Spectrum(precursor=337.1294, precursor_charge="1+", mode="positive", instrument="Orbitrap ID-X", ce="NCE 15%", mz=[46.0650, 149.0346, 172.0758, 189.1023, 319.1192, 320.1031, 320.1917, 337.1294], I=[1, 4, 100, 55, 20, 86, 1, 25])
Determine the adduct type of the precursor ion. [M+H]+. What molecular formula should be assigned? C18H16N4O3. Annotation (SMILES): Cn1c(=O)c(CNC(=O)c2cccnc2C(N)=O)cc2ccccc21.
